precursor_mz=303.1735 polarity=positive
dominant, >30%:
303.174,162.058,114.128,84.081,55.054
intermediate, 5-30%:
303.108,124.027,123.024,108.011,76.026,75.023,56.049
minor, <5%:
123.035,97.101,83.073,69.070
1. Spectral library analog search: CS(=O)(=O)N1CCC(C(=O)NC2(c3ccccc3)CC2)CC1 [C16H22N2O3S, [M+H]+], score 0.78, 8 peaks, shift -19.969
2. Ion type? [M+H]+
3. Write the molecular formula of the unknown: C14H26N2O3S
4. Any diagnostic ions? 84.081 = tetrahydropyridinium (piperidine type)
5. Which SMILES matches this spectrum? O=S(C)(=O)N1CCCC(C(=O)N2CC(C)CC(C)C2)C1
6. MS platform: Orbitrap ID-X, MSn scans merged into one pseudo-MS2
7. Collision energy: NCE 20/30/40/60 merged
